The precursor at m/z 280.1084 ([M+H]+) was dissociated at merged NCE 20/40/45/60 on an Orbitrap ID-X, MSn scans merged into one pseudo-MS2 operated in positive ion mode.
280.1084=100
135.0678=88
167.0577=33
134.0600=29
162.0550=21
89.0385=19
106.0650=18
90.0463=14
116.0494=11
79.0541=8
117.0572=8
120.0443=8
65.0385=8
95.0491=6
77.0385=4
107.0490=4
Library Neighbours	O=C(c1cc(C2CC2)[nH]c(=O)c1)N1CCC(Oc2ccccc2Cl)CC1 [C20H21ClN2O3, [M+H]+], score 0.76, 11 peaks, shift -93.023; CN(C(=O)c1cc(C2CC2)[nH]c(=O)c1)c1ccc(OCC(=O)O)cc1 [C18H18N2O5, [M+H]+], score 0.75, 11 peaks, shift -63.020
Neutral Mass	279.1008
Formula	C16H13N3O2
Smiles	O=c1cc(-c2nc(-c3ccccc3)no2)cc(C2CC2)[nH]1
